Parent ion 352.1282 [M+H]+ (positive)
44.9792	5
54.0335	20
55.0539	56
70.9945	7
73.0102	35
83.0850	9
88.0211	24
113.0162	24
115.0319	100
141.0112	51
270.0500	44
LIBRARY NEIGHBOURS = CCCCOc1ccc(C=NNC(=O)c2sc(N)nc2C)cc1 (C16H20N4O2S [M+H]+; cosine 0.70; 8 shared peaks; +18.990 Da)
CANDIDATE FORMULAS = C9H23FN3O8P (+0.7 ppm), C17H19F2N3OS (-2.2 ppm), C10H24F2N3O4PS (+4.6 ppm); 37 CHNOPSFCl formulas within 5 ppm
FORMULA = C17H19F2N3OS
SMILES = Cc1nc(NC2CCCCC2)sc1C(=O)Nc1ccc(F)cc1F
INSTRUMENT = Orbitrap ID-X
COLLISION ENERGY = NCE 60%
